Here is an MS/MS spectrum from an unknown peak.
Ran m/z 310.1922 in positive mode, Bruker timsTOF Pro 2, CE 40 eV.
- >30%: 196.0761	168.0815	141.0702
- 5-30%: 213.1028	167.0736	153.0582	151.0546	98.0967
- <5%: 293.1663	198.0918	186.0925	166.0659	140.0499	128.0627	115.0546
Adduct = [M+H]+
Precursor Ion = C19H24N3O+
Formula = C19H23N3O
Groups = amide, secondary amine, benzene ring, pyridine, piperidine
Smiles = Cc1nc(-c2ccccc2)ccc1C(=O)NC1CNCCC1C
